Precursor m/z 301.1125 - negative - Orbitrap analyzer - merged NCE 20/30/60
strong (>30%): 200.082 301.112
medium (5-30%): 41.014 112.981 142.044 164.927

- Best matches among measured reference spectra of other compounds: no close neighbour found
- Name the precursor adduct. [M-H]-
- So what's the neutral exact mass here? 302.1201
- Which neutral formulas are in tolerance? C15H18N4OS (-1.2 ppm), C9H17F3N4O4 (-1.4 ppm), C9H21Cl2FN6 (+3.0 ppm), C17H19ClN2O (+3.9 ppm), C12H19FN4O2S (-5.0 ppm); 19 CHNOPSFCl formulas within 5 ppm
- Based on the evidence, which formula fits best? C15H18N4OS
- Detected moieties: lactam; benzene ring
- In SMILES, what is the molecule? CCCc1nsc(NC2CCc3ccccc3NC2=O)n1
